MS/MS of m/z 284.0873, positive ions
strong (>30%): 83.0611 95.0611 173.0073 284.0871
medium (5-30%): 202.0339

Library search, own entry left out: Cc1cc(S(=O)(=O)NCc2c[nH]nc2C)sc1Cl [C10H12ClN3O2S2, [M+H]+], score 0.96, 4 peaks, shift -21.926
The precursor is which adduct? [M+H]+
Formula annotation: C12H14FN3O2S
Top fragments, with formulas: 202.0339 C8H9FNO2S+; 173.0073 C7H6FO2S+; 83.0611 C4H7N2+
Which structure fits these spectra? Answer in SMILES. Cc1ccc(S(=O)(=O)NCc2cnn(C)c2)c(F)c1
Which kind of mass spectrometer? Bruker timsTOF Pro 2
Collision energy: 20 eV
CCS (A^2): 167.6
